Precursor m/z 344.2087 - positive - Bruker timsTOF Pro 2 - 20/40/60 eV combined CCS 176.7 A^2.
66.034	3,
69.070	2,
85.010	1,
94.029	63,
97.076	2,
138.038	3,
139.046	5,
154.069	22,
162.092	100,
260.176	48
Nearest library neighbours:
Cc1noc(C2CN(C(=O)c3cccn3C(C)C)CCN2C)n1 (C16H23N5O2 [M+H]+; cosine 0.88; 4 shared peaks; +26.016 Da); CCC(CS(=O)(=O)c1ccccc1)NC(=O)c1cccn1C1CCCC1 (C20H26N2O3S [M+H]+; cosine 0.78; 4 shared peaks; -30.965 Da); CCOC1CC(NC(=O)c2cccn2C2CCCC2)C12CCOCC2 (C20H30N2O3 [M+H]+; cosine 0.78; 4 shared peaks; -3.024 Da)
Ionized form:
[M+H]+
Composition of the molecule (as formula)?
C18H25N5O2
What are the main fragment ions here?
260.176 C15H22N3O+, 162.092 C10H12NO+, 94.029 C5H4NO+
Which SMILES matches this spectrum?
N1(C(=O)c2cccn2C2CCCC2)CCN(C)C(c2nc(C)no2)C1
What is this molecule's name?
4-(1-cyclopentyl-1H-pyrrole-2-carbonyl)-1-methyl-2-(3-methyl-1,2,4-oxadiazol-5-yl)piperazine
